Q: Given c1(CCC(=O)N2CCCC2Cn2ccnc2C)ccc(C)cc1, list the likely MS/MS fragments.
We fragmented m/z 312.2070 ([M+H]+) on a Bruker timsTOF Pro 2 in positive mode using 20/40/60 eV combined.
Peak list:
Large: 230.155	105.070
Medium: 312.209	84.081
Small: 103.055	79.055	77.039
CCS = 167.7
